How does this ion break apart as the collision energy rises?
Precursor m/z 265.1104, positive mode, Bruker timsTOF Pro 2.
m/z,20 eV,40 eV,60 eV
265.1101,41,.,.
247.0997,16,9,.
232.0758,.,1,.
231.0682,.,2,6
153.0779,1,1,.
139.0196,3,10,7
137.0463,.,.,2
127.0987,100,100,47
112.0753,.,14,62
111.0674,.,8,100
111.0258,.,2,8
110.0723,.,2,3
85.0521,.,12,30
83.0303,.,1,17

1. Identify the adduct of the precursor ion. [M+H]+
2. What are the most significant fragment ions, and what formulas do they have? 247.0997 C12H12FN4O+; 127.0987 C5H11N4+; 85.0521 C2H5N4+; 83.0303 C5H4F+
3. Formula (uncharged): C12H13FN4O2
4. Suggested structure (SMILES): CC(C)c1nnc(NC(=O)c2cc(F)ccc2O)[nH]1
